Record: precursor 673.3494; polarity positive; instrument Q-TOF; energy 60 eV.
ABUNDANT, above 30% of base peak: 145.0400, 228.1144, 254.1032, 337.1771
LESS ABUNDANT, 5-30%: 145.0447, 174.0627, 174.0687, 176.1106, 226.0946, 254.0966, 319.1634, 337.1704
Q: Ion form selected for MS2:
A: [2M+H]+
Q: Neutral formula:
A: C18H20N6O
Q: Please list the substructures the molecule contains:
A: amide, pyridine, piperidine, imidazole
Q: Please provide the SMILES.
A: Cc1ccc(NC2CCN(C(=O)c3cn4ccccc4n3)CC2)nn1
